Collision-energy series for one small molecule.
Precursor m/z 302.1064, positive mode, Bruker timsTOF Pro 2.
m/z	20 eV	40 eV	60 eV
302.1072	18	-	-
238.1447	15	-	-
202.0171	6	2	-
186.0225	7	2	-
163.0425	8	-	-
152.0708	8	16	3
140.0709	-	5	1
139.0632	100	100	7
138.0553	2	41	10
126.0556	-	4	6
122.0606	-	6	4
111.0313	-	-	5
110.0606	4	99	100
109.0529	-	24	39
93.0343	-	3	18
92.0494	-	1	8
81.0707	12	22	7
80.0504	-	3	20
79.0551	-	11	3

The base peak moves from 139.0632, C7H9NO2+, at the lowest energy to 110.0606, C6H8NO+, at the highest.
{"adduct": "[M+H]+", "fragments": "139.0632 C7H9NO2+; 138.0553 C7H8NO2+; 110.0606 C6H8NO+; 109.0529 C6H7NO+; 93.0343 C6H5O+; 81.0707 C6H9+; 80.0504 C5H6N+; 79.0551 C6H7+", "formula": "C13H19NO5S", "smiles": "COc1cc(O)cc(NS(=O)(=O)CC2CCCCO2)c1"}
